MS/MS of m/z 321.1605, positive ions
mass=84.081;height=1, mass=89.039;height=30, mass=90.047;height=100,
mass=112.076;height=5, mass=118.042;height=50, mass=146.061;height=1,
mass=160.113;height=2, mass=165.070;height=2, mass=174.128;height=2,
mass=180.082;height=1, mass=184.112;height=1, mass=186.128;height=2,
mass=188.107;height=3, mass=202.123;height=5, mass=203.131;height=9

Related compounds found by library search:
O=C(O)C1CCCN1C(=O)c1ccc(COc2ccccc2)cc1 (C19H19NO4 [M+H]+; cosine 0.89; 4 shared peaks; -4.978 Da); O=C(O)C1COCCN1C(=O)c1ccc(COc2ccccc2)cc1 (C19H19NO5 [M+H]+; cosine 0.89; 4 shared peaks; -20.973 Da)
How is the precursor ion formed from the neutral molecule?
[M+H]+
Neutral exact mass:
320.1525
Identify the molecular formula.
C20H20N2O2
Determine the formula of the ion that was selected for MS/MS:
C20H21N2O2+
Major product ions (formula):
203.131 C13H17NO+, 202.123 C13H16NO+, 118.042 C8H6O+, 112.076 C6H10NO+, 90.047 C7H6+, 89.039 C7H5+
The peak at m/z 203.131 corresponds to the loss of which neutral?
C7H4NO
What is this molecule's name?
2-{[3-(piperidine-1-carbonyl)phenyl]methoxy}benzonitrile
Suggested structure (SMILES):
N#Cc1ccccc1OCc1cccc(C(=O)N2CCCCC2)c1
Instrument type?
Bruker timsTOF Pro 2
Which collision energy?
60 eV
Collision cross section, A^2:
173.2
